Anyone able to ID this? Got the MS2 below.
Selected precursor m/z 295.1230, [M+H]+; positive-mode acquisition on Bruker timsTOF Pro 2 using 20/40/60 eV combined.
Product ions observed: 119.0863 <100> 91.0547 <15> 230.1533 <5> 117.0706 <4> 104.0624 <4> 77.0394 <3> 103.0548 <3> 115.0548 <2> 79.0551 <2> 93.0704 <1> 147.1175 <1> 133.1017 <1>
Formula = C13H18N4O2S
Smiles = Cc1ccc(CS(=O)(=O)C(C)c2nnnn2C)cc1C
